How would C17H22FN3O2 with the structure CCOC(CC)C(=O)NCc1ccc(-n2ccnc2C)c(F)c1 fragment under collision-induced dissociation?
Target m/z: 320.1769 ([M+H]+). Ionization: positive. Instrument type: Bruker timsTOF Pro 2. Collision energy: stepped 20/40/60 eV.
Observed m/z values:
TALL: 190.0908 320.1774
MEDIUM: 81.0447 135.0483 148.0563 204.0933 216.0939 246.1406 262.0991
SHORT: 122.0527 176.0746 232.0886
CCS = 184.3
